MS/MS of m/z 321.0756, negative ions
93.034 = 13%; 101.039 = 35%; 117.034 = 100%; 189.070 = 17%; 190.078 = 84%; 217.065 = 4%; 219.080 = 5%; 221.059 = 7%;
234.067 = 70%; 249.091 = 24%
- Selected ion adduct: [M-H]-
- Proposed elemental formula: C19H14O5
- For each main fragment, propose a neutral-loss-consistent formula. 249.091 C17H13O2-; 234.067 C16H10O2-; 219.080 C16H11O-; 217.065 C16H9O-; 190.078 C15H10-; 189.070 C15H9-; 117.034 C8H5O-; 101.039 C8H5-
- What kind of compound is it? Organoheterocyclic compounds > Dihydrofurans
- Identify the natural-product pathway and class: Shikimates and Phenylpropanoids; Diazotetronic acids and derivatives
- Which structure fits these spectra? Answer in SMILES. COC(=O)C(=C1OC(=O)C(c2ccccc2)=C1O)c1ccccc1
- Name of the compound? vulpinic acid
- Occurrence, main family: Parmeliaceae
- Instrument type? Orbitrap ID-X
- Which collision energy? NCE 60%
